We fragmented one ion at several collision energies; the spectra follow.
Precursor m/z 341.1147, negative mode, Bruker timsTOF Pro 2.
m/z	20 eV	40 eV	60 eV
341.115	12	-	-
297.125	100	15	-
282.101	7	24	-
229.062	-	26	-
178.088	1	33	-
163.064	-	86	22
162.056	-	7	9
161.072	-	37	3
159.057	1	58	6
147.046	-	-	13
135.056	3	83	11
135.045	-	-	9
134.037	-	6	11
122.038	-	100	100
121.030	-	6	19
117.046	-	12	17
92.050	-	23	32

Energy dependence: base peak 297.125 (C17H17N2O3-) at low CE -> 122.038 (C7H6O2-) at high CE.
- What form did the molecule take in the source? [M-H]-
- Interpreted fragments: 297.125 C17H17N2O3-, 282.101 C16H14N2O3-, 178.088 C10H12NO2-, 163.064 C9H9NO2-, 161.072 C9H9N2O-, 159.057 C9H7N2O-, 147.046 C9H7O2-, 135.056 C7H7N2O-
- From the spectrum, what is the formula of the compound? C18H18N2O5
- What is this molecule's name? 6-[(8-methoxy-3,4-dihydro-2H-1-benzopyran-3-yl)carbamoyl]-2-methylpyridine-3-carboxylic acid
- Enter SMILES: COc1cccc2c1OCC(NC(=O)c1ccc(C(=O)O)c(C)n1)C2
